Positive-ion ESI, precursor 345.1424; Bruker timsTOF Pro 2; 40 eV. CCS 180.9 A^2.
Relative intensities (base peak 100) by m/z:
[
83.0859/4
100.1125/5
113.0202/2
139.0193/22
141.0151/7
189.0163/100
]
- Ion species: [M+H]+
- Give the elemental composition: C16H19F3N2O3
- Structure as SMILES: O=C(CNC(=O)c1ccc(F)cc1OC(F)F)NC1CCCCC1
